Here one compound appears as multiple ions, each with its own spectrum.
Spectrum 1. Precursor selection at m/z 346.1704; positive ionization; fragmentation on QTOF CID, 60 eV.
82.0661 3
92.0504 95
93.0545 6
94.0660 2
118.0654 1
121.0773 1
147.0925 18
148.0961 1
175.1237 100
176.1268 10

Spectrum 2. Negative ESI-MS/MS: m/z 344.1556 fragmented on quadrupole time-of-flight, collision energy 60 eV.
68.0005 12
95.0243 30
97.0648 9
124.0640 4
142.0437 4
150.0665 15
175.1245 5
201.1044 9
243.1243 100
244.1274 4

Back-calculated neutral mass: 345.1631 from 346.1704 as [M+H]+; 345.1629 from 344.1556 as [M-H]-.
FORMULA: C17H23N5OS
FRAGMENTS: from the [M+H]+ precursor, 175.1237 C11H15N2+; 147.0925 C9H11N2+; 92.0504 C6H6N+; 82.0661 C5H8N+
SMILES: CC(C)c1nnc(NC(=O)C2CCCCN2Cc2ccncc2)s1
